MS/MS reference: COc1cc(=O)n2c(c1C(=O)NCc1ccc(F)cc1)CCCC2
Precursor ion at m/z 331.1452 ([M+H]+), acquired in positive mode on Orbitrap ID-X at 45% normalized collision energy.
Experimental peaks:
peak_mz	109.045	122.096	148.075	150.091	178.050	178.086	180.102	206.081	331.145
Height	19	6	3	2	20	4	3	100	28
